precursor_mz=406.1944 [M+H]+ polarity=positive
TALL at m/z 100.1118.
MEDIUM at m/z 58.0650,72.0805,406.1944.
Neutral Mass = 405.1859
Formula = C26H28ClNO
Smiles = CCN(CC)CCOc1ccc(C(=C(Cl)c2ccccc2)c2ccccc2)cc1
Name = Enclomiphene
Instrument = Orbitrap ID-X
Collision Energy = NCE 30%
